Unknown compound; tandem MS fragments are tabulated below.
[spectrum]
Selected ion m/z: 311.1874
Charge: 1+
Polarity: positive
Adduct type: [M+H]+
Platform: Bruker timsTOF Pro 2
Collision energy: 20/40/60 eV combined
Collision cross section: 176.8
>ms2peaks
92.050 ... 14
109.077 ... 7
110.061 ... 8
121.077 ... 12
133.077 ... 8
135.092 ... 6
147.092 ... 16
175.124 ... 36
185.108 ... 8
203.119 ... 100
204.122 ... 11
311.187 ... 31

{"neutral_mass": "310.1794", "precursor_ion": "C18H23N4O+", "fragments": "203.119 C12H15N2O+, 185.108 C12H13N2+, 175.124 C11H15N2+, 147.092 C9H11N2+, 133.077 C8H9N2+, 121.077 C7H9N2+, 110.061 C6H8NO+, 92.050 C6H6N+", "formula": "C18H22N4O", "rdbe": "10", "groups": "amide, aniline nitrogen, pyridine, piperidine", "smiles": "Cc1ccc(NC(=O)C2CCCN(c3cc(C)ccn3)C2)nc1"}
